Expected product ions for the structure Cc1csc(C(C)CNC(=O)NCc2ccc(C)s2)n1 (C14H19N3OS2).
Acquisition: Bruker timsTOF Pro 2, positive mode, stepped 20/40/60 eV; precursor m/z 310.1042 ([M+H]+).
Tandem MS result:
MZ	rel_int	annotation
183.060	100	C8H11N2OS+
111.027	97	C6H7S+
140.054	39	C7H10NS+
128.054	12	C6H10NS+
157.080	11	C7H13N2S+
112.026	10
127.046	10	C6H9NS+
126.038	8	C6H8NS+
77.040	5
200.086	3	C8H14N3OS+
78.047	3
310.105	3	C14H20N3OS2+
CCS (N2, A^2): 170.1
